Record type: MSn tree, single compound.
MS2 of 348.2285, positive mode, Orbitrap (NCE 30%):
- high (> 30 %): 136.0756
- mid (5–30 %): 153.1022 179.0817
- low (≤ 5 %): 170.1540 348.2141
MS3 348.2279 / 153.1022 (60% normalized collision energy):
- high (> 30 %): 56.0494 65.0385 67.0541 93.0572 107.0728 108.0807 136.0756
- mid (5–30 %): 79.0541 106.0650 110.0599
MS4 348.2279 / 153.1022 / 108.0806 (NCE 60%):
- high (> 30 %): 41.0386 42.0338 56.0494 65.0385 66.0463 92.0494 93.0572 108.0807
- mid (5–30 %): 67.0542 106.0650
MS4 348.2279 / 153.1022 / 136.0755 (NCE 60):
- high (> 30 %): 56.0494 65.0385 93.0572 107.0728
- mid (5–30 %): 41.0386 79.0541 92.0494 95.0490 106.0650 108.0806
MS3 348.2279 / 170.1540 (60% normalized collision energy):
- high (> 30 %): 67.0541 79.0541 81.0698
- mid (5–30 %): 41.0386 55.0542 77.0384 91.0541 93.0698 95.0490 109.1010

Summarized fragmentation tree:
C19H30N3O3+, minus C11H17NO2 gives C8H13N2O+, minus CH3NO gives C7H10N+
C19H30N3O3+, minus C11H17NO2 gives C8H13N2O+, minus H3N gives C8H10NO+
C19H30N3O3+, minus C9H10N2O2 gives C10H20NO+
adduct	[M+H]+
formula	C19H29N3O3
smiles	Cc1ccc(CNC(=O)NC2CCC3(CCOCC3)CC2)c(=O)n1C
